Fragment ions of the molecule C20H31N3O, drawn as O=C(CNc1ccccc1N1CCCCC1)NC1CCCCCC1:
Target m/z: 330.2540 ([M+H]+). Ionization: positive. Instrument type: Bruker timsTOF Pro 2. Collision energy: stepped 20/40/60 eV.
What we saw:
1) 330.255  100% "C20H32N3O+"
2) 189.139  85% "C12H17N2+"
3) 173.108  37% "C11H13N2+"
4) 119.061  18% "C7H7N2+"
5) 146.084  9% "C9H10N2+"
6) 133.076  8% "C8H9N2+"
7) 145.077  8% "C9H9N2+"
8) 118.053  7% "C7H6N2+"
CCS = 185.3
